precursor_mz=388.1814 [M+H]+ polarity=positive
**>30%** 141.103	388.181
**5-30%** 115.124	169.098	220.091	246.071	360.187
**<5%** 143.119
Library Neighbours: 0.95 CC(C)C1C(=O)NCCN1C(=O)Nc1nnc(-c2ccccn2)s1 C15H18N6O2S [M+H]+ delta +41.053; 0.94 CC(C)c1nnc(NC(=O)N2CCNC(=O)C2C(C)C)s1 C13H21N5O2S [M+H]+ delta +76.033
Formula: C19H25N5O2S
Smiles: c1ccccc1C(C)(C)c1nnc(NC(=O)N2CCNC(=O)C2C(C)C)s1
Instrument: Bruker timsTOF Pro 2
Collision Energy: 20 eV
Ccs: 199.4
